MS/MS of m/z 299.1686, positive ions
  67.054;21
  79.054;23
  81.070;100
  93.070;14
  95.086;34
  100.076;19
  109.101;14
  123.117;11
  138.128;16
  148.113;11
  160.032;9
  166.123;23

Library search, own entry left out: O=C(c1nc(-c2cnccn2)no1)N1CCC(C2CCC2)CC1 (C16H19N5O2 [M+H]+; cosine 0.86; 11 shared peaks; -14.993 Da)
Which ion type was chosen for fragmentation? [M+H]+
What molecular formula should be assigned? C14H20F2N4O
Present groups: urea, piperidine, pyrazole
Structure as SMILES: CC1CCN(C(=O)Nc2cnn(C(F)F)c2)CC12CCC2
Instrument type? Bruker timsTOF Pro 2
Which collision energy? 40 eV
CCS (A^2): 170.9
